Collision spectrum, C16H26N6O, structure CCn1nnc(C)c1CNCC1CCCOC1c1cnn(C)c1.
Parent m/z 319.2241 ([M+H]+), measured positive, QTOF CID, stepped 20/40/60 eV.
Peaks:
strong (>30%): 153.1144
medium (5-30%): 84.0562 95.0611 112.0874 124.0877 125.0932 167.1188 319.2247
Ion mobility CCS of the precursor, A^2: 174.0
